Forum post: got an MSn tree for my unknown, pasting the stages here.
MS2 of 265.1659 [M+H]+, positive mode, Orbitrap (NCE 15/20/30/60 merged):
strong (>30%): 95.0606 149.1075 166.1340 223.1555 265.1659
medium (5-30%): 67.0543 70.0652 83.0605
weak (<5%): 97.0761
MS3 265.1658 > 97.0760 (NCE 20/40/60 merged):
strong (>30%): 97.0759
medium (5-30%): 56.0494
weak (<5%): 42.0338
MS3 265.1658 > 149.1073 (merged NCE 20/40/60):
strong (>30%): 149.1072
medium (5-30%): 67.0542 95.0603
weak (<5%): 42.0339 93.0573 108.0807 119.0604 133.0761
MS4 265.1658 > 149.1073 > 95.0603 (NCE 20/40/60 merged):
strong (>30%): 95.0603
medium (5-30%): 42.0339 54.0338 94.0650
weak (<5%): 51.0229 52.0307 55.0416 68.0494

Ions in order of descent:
C13H21N4O2+ -(C8H12N2O2)-> C5H9N2+
C13H21N4O2+ -(C4H8N2O2)-> C9H13N2+ -(C4H6)-> C5H7N2+
FORMULA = C13H20N4O2
SMILES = CC(=O)NCC(=O)N1CCCCC1c1ccnn1C
NAME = N-{2-[2-(1-methyl-1H-pyrazol-5-yl)piperidin-1-yl]-2-oxoethyl}acetamide
